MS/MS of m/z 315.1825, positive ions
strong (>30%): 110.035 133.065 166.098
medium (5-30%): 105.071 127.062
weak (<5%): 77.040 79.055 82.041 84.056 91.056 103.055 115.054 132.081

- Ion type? [M+H]+
- Neutral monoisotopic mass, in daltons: 314.1743
- Candidate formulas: C12H25F3N4S (+0.1 ppm), C8H24FN8O2P (+2.7 ppm), C17H22N4O2 (+3.0 ppm), C13H28ClFN2O3 (-6.4 ppm); 28 CHNOPSFCl formulas within 10 ppm
- What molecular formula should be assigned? C17H22N4O2
- Connectivity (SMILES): c1nn(CC(C)C)cc1NC(=O)NC1c2ccccc2CC1O
- Any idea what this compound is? 1-[(1R,2S)-2-hydroxy-2,3-dihydro-1H-inden-1-yl]-3-[1-(2-methylpropyl)-1H-pyrazol-4-yl]urea
- Instrument: Bruker timsTOF Pro 2
- Which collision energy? 40 eV
- Collision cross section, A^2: 182.1
